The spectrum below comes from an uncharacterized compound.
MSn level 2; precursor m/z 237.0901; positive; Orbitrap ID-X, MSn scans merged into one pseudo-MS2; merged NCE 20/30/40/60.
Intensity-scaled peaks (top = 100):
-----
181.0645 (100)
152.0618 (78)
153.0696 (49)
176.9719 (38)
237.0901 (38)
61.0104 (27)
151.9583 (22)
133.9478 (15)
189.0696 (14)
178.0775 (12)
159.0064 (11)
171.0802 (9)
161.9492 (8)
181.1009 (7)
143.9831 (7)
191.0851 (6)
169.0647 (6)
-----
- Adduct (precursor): [M+H-H2O]+
- Formula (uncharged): C16H14O3
- Unsaturation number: 10
- Chemical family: Organooxygen compounds / Carbonyl compounds
- Proposed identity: fenbufen
- Assigned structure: O=C(O)CCC(=O)c1ccc(-c2ccccc2)cc1
